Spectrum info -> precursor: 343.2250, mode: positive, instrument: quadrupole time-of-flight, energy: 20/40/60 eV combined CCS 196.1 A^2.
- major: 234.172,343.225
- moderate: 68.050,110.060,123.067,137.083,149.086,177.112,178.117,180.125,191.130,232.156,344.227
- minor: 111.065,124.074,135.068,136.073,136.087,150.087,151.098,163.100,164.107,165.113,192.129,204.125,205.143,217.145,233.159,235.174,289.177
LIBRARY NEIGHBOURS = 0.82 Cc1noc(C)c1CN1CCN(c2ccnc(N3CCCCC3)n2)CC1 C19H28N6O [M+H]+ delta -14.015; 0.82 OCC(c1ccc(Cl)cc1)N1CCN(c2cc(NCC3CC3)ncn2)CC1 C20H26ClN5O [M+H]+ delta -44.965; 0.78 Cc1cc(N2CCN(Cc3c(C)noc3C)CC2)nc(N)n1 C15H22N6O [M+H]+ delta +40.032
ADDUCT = [M+H]+
FORMULA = C18H26N6O
FRAGMENTS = 234.172 C12H20N5+, 232.156 C12H18N5+, 191.130 C10H15N4+, 137.083 C6H9N4+, 110.060 C6H8NO+
SMILES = Cc1noc(C)c1CN1CCN(c2cc(NCC3CC3)ncn2)CC1
